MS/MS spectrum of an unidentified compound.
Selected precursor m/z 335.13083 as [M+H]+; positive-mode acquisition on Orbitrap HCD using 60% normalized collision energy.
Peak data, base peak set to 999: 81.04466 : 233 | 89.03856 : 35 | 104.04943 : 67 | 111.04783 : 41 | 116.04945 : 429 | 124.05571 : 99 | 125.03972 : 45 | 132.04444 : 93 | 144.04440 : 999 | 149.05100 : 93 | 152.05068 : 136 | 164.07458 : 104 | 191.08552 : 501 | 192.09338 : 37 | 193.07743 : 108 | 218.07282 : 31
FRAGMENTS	192.09338 C10H11FN3+; 144.04440 C9H6NO+; 132.04444 C8H6NO+; 116.04945 C8H6N+; 111.04783 C6H6FN+; 104.04943 C7H6N+; 89.03856 C7H5+; 81.04466 C4H5N2+
FORMULA	C19H15FN4O
RDBE	14
GROUPS	amide, nitrile, benzene ring, imidazole, aryl fluoride
SMILES	O=C(Nc1ccc(-n2ccnc2C)c(F)c1)c1cccc(C#N)c1C
